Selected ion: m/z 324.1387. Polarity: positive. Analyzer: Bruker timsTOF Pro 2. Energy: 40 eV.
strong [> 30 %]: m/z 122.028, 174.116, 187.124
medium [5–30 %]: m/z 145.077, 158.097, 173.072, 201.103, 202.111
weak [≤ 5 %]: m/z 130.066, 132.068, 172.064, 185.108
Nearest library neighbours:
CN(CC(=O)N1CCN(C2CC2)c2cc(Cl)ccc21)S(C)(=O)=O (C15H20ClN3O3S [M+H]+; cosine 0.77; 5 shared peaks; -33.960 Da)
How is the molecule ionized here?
[M+H]+
Top-ranked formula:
C15H21N3O3S
Assign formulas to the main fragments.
187.124 C12H15N2+; 174.116 C11H14N2+; 122.028 C3H8NO2S+
Structure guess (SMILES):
CCCn1ccc2ccc(NC(=O)CN(C)S(C)(=O)=O)cc21
Identify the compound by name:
2-(N-methylmethanesulfonamido)-N-(1-propyl-1H-indol-6-yl)acetamide
